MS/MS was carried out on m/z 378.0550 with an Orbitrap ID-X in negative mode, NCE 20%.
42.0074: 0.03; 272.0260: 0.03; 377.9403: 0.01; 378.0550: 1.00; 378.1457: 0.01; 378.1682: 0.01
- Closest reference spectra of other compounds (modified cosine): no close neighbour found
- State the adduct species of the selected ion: [M-H]-
- Formula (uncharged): C19H13N3O4S
- SMILES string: O=C(Oc1ccc(NC2=NS(=O)(=O)c3ccccc32)cc1)c1cccnc1
